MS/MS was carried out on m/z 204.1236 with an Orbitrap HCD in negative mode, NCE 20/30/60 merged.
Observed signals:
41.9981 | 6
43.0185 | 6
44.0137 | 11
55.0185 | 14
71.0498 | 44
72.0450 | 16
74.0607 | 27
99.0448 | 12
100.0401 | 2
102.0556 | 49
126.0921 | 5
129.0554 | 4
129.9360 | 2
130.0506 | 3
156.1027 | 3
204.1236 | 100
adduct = [M-H]-
formula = C9H19NO4
smiles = CC(C)(CO)C(O)C(=O)NCCCO
